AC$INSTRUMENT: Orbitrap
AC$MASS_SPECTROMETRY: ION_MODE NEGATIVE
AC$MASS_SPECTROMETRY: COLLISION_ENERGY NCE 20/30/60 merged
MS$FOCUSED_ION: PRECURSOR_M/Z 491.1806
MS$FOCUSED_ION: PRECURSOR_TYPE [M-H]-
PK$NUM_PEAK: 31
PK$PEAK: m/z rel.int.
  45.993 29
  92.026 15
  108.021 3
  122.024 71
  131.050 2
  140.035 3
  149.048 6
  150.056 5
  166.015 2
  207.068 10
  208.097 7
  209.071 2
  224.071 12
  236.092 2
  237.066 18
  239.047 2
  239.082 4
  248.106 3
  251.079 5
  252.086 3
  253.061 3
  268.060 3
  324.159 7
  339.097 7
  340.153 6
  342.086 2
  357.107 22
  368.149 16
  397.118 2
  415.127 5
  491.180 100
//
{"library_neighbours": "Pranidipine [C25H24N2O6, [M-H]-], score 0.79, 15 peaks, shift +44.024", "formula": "C27H28N2O7", "precursor_ion": "C27H27N2O7-", "class": "Organoheterocyclic compounds > Pyridines and derivatives > Hydropyridines", "smiles": "COCCOC(=O)C1=C(C)NC(C)=C(C(=O)OCC=Cc2ccccc2)C1c1cccc([N+](=O)[O-])c1", "name": "cilnidipine"}
